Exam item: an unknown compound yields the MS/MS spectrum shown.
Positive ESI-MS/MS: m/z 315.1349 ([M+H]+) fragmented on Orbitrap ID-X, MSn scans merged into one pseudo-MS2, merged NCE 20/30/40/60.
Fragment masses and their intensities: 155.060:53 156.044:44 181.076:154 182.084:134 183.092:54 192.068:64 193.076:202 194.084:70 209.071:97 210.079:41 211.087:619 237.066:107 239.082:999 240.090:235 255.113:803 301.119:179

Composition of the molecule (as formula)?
C17H18N2O4
Functional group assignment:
ester; methoxy; benzene ring; pyridine; indole
Library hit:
DMCM
Deduced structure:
c1c(OC)c(OC)cc2c1[nH]c1cnc(C(=O)OC)c(CC)c12
